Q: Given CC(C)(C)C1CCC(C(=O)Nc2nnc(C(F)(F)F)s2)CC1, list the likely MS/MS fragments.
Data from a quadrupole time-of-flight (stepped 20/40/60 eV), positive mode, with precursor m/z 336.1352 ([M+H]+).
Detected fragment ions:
69.070: 5 = C5H9+, 79.054: 2 = C6H7+, 81.070: 22 = C6H9+, 83.085: 100 = C6H11+, 91.011: 5, 97.101: 12 = C7H13+, 111.017: 2, 139.149: 59 = C10H19+, 149.993: 6 = C3H2F2N3S+, 167.143: 14 = C11H19O+, 170.000: 99 = C3H3F3N3S+, 336.135: 50 = C14H21F3N3OS+
CCS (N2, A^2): 181.9
